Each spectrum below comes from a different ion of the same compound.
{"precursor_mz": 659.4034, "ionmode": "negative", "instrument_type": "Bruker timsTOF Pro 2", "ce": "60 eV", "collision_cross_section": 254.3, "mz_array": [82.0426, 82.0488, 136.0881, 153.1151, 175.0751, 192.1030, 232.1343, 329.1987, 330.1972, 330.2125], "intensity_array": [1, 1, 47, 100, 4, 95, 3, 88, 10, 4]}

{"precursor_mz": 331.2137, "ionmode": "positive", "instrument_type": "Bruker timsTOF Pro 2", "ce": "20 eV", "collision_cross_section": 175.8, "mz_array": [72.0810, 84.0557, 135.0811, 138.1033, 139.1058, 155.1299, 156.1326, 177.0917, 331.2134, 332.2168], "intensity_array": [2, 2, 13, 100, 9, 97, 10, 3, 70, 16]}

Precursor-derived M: 330.2053 from 659.4034 as [2M-H]-, 330.2064 from 331.2137 as [M+H]+.
{"formula": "C18H26N4O2", "fragments": "from the [2M-H]- precursor, 329.1987 C18H25N4O2-; 192.1030 C11H14NO2-; 175.0751 C11H11O2-; 153.1151 C7H13N4-; 136.0881 C7H10N3-", "smiles": "COc1cccc(C(C)CC(=O)NC(c2nnc(C)[nH]2)C(C)C)c1"}
